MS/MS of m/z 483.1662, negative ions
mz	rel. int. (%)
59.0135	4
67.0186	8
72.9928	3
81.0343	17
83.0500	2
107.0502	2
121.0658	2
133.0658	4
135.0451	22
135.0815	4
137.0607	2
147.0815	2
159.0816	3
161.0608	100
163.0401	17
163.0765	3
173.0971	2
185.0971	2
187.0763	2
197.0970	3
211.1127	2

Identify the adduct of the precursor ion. [M-H]-
Neutral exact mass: 484.1733
Candidate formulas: C26H28O9 (+0.3 ppm), C15H32F3N4O6PS (+0.5 ppm), C12H31ClFN8O7P (+1.8 ppm), C22H30ClFN4O3S (+4.9 ppm); 180 CHNOPSFCl formulas within 5 ppm
Proposed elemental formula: C26H28O9
Precursor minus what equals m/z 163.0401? C17H20O6
MS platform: Orbitrap ID-X
Collision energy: 60% (normalized)
